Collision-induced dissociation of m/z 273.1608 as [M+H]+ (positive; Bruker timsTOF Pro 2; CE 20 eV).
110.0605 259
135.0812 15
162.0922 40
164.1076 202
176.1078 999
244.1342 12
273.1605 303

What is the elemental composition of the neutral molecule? C16H20N2O2
Structural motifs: methoxy, tertiary amine, benzene ring
In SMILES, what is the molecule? COc1ccc2c(c1)CN(Cc1nc(C)c(C)o1)CC2
